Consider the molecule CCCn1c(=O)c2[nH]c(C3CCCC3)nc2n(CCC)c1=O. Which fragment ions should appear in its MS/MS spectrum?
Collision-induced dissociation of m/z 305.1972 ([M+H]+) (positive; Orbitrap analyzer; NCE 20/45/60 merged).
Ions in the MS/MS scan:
110.0351 / 4
178.0979 / 48
196.1084 / 4
220.1449 / 14
221.1038 / 35 (C10H13N4O2+)
222.0879 / 26
263.1505 / 29 (C13H19N4O2+)
305.1970 / 100 (C16H25N4O2+)
